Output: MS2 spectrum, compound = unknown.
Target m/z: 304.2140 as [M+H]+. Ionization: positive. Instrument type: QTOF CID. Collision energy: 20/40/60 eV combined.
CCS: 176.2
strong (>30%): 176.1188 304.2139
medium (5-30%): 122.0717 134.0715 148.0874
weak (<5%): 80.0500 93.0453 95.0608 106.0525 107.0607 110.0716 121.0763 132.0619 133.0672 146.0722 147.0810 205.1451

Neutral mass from [M+H]+: 304.2140 - 1.0073 = 303.2067 Da.
Formula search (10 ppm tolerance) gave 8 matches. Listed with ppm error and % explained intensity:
C13H26FN5O2 -1.1 ppm, 6%
C16H25N5O +2.7 ppm, 99%
C14H30N3O2P -2.8 ppm, 8%
C15H29NO5 +7.1 ppm, 4%
C13H29N5OS -8.4 ppm, 5%
The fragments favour C16H25N5O (+2.7 ppm; RDBE 7).
What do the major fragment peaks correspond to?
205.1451 C11H17N4+, loss of C5H9NO
176.1188 C10H14N3+, loss of C6H12N2O
148.0874 C8H10N3+, loss of C8H16N2O
134.0715 C7H8N3+, loss of C9H18N2O
122.0717 C6H8N3+, loss of C10H18N2O
107.0607 C6H7N2+, loss of C10H19N3O
95.0608 C5H7N2+, loss of C11H19N3O
Fragmentation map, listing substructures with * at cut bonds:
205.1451 *CNC1CCCN(c2ccc(C)nn2)C1
176.1188 *C1CCCN(c2ccc(C)nn2)C1
95.0608 *c1ccc(C)nn1
All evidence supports C16H25N5O with the connectivity Cc1ccc(N2CCCC(NCC(=O)NCC3CC3)C2)nn1.
